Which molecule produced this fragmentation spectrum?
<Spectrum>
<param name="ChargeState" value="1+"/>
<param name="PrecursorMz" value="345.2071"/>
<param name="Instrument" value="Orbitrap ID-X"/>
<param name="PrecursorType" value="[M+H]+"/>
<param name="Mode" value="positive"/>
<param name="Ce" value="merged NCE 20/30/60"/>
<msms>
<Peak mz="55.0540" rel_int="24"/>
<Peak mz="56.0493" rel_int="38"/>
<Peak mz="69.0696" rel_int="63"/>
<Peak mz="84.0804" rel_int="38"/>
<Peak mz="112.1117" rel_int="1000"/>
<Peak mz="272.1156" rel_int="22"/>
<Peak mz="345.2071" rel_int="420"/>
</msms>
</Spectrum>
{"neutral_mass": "344.2001", "precursor_ion": "C22H25N4+", "fragments": "112.1117 C7H14N+, 84.0804 C5H10N+, 69.0696 C5H9+, 56.0493 C3H6N+", "diagnostic_ions": "84.0804 = tetrahydropyridinium (piperidine type)", "formula": "C22H24N4", "rdbe": "13", "class": "Organoheterocyclic compounds / Azoles", "groups": "tertiary amine, benzene ring, piperidine, imidazole", "smiles": "c1ccc(-c2cn3c4ccccc4nc3n2CCN2CCCCC2)cc1"}
